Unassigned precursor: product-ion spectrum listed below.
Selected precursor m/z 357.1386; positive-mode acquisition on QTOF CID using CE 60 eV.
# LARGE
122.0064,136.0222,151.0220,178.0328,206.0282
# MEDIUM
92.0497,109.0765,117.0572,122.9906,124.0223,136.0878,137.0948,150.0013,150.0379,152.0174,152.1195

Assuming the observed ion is [M+H]+, M is 357.1386 - 1.0073 = 356.1313 Da.
Taking C18H20N4O2S from the 84 candidates at 10 ppm (+1.8 ppm error, RDBE 11).
Annotated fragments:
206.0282 C10H8NO2S+, loss of C8H13N3
178.0328 C9H8NOS+, loss of C9H13N3O
152.0174 C7H6NOS+, loss of C11H15N3O
151.0220 C8H7OS+, loss of C10H14N4O
136.0222 C7H6NS+, loss of C11H15N3O2
124.0223 C6H6NS+, loss of C12H15N3O2
122.0064 C6H4NS+, loss of C12H17N3O2
Substructure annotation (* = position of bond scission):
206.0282 *C(=O)c1ccc2c(c1)NC(=O)CCS2
178.0328 *c1ccc2c(c1)NC(=O)CCS2
This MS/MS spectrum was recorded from CC(C)(C)c1ncc(NC(=O)c2ccc3c(c2)NC(=O)CCS3)cn1, which has the formula C18H20N4O2S.
